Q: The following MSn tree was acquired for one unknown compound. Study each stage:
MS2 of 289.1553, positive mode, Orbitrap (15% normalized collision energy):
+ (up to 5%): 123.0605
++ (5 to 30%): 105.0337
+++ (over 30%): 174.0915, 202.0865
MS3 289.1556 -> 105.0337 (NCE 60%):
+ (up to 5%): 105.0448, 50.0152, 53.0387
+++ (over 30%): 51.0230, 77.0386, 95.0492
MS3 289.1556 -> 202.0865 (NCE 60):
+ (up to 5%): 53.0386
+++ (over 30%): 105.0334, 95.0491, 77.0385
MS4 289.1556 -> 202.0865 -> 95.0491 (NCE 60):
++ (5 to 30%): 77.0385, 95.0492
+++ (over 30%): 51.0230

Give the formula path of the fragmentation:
C16H21N2O3+ -(C9H16N2O2)-> C7H5O+
C16H21N2O3+ -(C4H9NO)-> C12H12NO2+ -(C6H5NO)-> C6H7O+
- Note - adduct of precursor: [M+H]+
- Formula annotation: C16H20N2O3
- Predicted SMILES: c1ccc(C(=O)N2CCCC2C(=O)N2CCOCC2)cc1
